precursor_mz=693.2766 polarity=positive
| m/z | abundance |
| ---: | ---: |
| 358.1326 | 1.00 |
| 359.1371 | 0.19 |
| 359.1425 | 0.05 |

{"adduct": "[2M+Na]+", "formula": "C20H18FN3O", "fragments": "358.1326 C20H18FN3NaO+", "instrument": "Bruker timsTOF Pro 2", "collision_energy": "40 eV", "ccs": "256.4"}
